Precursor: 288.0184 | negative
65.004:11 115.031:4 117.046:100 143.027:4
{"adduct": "[M-H]-", "candidate_formulas": "C13H8ClN3O3 (+0.9 ppm), C7H11F3N3O2PS (-1.7 ppm), C11H7N5O3S (-4.4 ppm), C11H5ClFN7 (-7.7 ppm), C9H14Cl2FNO4 (-9.4 ppm); 48 CHNOPSFCl formulas within 10 ppm", "formula": "C13H8ClN3O3", "smiles": "O=C(Nc1cccc(-c2nnco2)c1)c1ccc(Cl)o1", "instrument": "Bruker timsTOF Pro 2", "collision_energy": "60 eV", "ccs": "165.1"}
